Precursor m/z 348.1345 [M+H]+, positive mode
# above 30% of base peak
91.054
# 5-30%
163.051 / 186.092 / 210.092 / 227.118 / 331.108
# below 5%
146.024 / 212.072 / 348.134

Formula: C20H17N3O3
Diagnostic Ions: 91.054 = benzyl/tropylium
Smiles: NC(=O)c1ccccc1NC(=O)c1ccc(OCc2ccccc2)nc1
Instrument: Bruker timsTOF Pro 2
Collision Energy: 20 eV
Ccs: 187.5
